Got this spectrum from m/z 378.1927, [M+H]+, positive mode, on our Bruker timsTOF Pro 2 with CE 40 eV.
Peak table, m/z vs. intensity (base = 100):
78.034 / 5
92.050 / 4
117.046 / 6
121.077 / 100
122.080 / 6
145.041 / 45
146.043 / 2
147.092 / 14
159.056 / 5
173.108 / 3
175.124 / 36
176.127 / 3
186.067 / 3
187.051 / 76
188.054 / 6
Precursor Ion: C21H24N5O2+
Formula: C21H23N5O2
Rdbe: 13
Smiles: Cc1ccc(N2CCC(NC(=O)c3c(-c4ccccn4)noc3C)CC2)nc1
Name: 5-methyl-N-[1-(5-methylpyridin-2-yl)piperidin-4-yl]-3-(pyridin-2-yl)-1,2-oxazole-4-carboxamide
